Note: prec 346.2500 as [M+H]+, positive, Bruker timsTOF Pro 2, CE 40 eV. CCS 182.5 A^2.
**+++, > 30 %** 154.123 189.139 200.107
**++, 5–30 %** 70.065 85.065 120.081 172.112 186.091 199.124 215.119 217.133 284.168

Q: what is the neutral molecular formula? C20H31N3O2
Groups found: amide, tertiary amine, benzene ring, pyrrolidine
What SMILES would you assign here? Cc1cc(CN(C)C)cc(NC(=O)C2CCCN2C(=O)C(C)(C)C)c1
